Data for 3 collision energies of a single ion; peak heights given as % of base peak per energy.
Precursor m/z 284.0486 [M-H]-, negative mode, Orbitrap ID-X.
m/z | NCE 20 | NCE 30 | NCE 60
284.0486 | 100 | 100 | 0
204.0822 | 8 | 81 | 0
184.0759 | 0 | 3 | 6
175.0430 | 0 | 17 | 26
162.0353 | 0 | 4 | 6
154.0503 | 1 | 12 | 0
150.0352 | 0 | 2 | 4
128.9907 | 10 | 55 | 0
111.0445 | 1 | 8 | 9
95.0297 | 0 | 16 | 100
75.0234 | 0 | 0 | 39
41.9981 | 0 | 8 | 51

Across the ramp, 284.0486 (C13H12ClFNO3-) is the base peak at the low end and 95.0297 (C6H4F-) at the high end.
1. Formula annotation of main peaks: 204.0822 C12H11FNO-; 154.0503 C7H8NO3-; 128.9907 C6H3ClF-; 95.0297 C6H4F-; 75.0234 C6H3-; 41.9981 CNO-
2. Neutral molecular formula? C13H13ClFNO3
3. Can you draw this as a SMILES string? O=C(NC1(C(=O)O)CCCC1)c1cccc(F)c1Cl
